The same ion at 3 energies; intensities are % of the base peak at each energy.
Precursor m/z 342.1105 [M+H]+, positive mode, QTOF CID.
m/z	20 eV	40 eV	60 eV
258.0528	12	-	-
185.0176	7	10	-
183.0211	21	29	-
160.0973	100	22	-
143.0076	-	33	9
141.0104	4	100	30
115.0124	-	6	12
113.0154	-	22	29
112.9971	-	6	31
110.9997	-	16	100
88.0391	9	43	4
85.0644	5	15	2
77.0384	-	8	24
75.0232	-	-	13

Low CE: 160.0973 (C7H14NO3+) most intense. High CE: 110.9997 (C6H4Cl+) most intense.
fragments	258.0528 C11H13ClNO4+, 183.0211 C9H8ClO2+, 160.0973 C7H14NO3+, 141.0104 C7H6ClO+, 113.0154 C6H6Cl+, 110.9997 C6H4Cl+, 88.0391 C3H6NO2+, 85.0644 C5H9O+
formula	C16H20ClNO5
smiles	O=C(O)CN(C(=O)CCOc1ccc(Cl)cc1)C1CCOCC1
